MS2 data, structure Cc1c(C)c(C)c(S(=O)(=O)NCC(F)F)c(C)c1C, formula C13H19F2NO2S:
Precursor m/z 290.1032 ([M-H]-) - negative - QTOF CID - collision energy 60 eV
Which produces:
63.9623(100.0)
64.9722(5.3)
91.9810(4.3)
95.9689(84.4)
122.9788(2.3)
CCS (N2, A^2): 165.0
